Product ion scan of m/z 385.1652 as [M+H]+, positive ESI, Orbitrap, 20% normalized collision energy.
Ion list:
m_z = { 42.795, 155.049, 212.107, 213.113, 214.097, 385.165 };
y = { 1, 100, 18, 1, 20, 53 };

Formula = C23H20N4O2
Smiles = O=C(NCCCn1nc(-c2ccncc2)ccc1=O)c1ccc2ccccc2c1
